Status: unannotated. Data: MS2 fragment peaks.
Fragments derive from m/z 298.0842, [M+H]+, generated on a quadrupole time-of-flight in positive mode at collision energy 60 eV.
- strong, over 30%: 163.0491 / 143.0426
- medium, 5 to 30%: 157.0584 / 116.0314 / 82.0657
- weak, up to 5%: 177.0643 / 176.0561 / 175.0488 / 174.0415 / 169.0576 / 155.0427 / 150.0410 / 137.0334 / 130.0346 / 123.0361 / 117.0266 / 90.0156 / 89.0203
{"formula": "C10H14F3N3O2S", "smiles": "CS(=O)(=O)N1CCC(c2ncc(C(F)(F)F)[nH]2)CC1"}
